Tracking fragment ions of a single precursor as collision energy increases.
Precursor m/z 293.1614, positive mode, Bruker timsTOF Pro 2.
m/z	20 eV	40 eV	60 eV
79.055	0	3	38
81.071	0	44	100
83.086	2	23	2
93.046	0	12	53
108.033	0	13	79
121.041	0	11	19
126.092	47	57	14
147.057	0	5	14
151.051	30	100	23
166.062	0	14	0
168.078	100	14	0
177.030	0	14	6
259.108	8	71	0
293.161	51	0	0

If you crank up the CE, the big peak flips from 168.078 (C7H10N3O2+) to 81.071 (C6H9+).
Question: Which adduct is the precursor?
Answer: [M+H]+
Question: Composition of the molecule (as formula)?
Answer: C14H20N4O3
Question: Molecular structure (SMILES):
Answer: C1(C(=O)Nc2cnc(OC)c(C(N)=O)c2)CCCC(N)C1
Question: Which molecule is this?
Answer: 5-(3-aminocyclohexaneamido)-2-methoxypyridine-3-carboxamide
